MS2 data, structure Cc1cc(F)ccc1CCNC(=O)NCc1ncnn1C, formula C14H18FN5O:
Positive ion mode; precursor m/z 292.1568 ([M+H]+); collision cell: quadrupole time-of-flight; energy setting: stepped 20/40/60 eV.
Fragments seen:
84.056 | 58 = C3H6N3+; 91.055 | 2 = C7H7+; 96.056 | 62 = C4H6N3+; 113.083 | 100 = C4H9N4+; 115.055 | 4 = C9H7+; 117.070 | 2 = C9H9+; 137.076 | 10 = C9H10F+; 139.062 | 22 = C5H7N4O+; 154.103 | 4 = C9H13FN+; 292.157 | 2 = C14H19FN5O+.
